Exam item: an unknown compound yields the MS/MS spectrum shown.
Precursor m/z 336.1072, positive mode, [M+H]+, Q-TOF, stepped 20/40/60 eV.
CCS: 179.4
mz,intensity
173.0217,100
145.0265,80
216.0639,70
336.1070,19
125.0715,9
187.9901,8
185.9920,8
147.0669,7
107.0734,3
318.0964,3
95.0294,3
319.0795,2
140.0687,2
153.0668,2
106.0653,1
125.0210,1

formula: C15H12F3N5O
smiles: N#Cc1nccnc1NCCNC(=O)c1ccc(C(F)(F)F)cc1
